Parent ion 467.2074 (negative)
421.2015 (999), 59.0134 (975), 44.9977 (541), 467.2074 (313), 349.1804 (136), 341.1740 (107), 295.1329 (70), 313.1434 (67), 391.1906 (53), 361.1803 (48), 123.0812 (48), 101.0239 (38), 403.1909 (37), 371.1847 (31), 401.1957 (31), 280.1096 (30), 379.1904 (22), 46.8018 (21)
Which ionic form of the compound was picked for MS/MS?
[M+HCOO]-
Formula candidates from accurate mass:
C26H30O5 (-0.3 ppm), C17H32F2N6S2 (-1.4 ppm), C19H30N6O3S (-1.9 ppm), C23H31FO6 (-3.0 ppm), C20H39O3PS2 (+3.3 ppm); 56 CHNOPSFCl formulas within 5 ppm
Determine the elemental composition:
C23H31FO6
Precursor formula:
C24H32FO8-
What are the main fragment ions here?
421.2015 C23H30FO6-; 391.1906 C22H28FO5-; 349.1804 C23H25O3-; 341.1740 C21H25O4-; 313.1434 C19H21O4-; 123.0812 C8H11O-; 59.0134 C2H3O2-; 44.9977 CHO2-
Determine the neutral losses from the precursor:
CH2O2 (formic acid from the adduct) to 421.2015
Compound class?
Pregnane steroids
Elucidated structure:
CC(=O)OCC(=O)C1(O)CCC2C3CCC4=CC(=O)CCC4(C)C3(F)C(O)CC21C
So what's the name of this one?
Fludrocortisone acetate
MS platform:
Orbitrap ID-X, MSn scans merged into one pseudo-MS2
Collision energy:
merged NCE 15/20/40/60
